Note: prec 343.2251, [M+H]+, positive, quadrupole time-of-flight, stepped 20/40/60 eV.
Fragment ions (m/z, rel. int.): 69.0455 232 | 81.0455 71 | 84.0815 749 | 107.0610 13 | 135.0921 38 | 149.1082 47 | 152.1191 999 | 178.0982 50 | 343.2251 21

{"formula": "C18H26N6O", "smiles": "O=C(NCc1ccn(C2CCCC2)n1)N1CCCCC1c1ncc[nH]1"}
